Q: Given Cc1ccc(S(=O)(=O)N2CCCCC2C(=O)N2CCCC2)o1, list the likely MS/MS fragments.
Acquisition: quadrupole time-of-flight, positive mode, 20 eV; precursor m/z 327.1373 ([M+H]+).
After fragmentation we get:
major, above 30% of base peak | 228.070 [C10H14NO3S+]
moderate, 5-30% | 164.108 [C10H14NO+],245.096 [C10H17N2O3S+],263.176,327.138 [C15H23N2O4S+]
minor, below 5% | 144.996 [C5H5O3S+],244.065 [C10H14NO4S+]
